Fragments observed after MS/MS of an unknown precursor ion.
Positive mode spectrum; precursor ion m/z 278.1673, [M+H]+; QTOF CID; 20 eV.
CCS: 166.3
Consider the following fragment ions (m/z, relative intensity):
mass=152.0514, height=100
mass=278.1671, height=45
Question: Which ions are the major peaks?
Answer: 152.0514 C8H7FNO+
Question: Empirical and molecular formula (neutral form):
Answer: C15H20FN3O
Question: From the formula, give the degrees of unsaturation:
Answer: 7
Question: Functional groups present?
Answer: amide; secondary amine; aniline nitrogen; benzene ring; piperidine; pyrrolidine; aryl fluoride
Question: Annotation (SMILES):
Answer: C12CNCC1CCCN2C(=O)c1ccc(NC)c(F)c1
Question: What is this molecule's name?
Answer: 4-[(4aS,7aS)-octahydro-1H-pyrrolo[3,4-b]pyridine-1-carbonyl]-2-fluoro-N-methylaniline
